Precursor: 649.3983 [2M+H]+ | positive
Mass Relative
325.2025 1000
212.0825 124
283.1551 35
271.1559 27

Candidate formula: C19H24N4O
Molecular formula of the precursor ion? C38H49N8O2+
Annotate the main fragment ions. 325.2025 C19H25N4O+, 283.1551 C16H19N4O+, 212.0825 C12H10N3O+
Annotated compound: N-cyclobutyl-4-(3-cyclopropyl-1H-1,2,4-triazol-5-yl)-N-(propan-2-yl)benzamide
Translate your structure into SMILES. CC(C)N(C(=O)c1ccc(-c2nc(C3CC3)n[nH]2)cc1)C1CCC1
MS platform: Bruker timsTOF Pro 2
Collision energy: 40 eV
CCS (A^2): 273.3
